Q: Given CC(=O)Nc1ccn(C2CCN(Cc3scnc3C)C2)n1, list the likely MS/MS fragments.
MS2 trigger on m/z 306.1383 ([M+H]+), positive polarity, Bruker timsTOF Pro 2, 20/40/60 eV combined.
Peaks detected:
306.139 [48]
237.082 [2]
207.125 [11]
195.125 [12]
140.083 [3]
126.067 [2]
112.022 [100]
85.012 [14]
